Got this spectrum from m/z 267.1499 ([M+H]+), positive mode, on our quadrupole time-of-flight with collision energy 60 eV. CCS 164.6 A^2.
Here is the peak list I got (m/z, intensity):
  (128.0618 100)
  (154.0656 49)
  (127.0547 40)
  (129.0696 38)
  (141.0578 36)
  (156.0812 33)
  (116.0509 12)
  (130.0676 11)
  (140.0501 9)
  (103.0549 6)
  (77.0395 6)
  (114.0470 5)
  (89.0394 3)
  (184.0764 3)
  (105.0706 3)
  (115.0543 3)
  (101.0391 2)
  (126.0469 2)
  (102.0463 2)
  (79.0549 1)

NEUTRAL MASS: 266.1419
FRAGMENTS: 154.0656 C11H8N+; 141.0578 C10H7N+; 127.0547 C10H7+
FORMULA: C17H18N2O
RDBE: 10
GROUPS: amide, benzene ring, pyridine, alkyne
SMILES: C#CC(C)N(C)C(=O)c1cc(C)cc2c(C)ccnc12
